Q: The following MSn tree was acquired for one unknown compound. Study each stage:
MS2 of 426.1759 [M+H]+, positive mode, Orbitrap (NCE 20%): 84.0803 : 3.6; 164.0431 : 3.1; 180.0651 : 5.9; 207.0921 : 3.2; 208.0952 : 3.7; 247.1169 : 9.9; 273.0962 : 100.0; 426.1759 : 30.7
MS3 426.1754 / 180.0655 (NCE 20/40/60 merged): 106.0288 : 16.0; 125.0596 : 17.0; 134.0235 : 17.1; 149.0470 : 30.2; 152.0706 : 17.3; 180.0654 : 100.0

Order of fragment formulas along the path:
C19H23F3N5O3+, minus C10H13F3N4 gives C9H10NO3+
Molecular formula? C19H22F3N5O3. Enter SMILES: COc1ccc(NC(=O)N2CCC(Nc3cc(C(F)(F)F)ncn3)CC2)cc1OC.
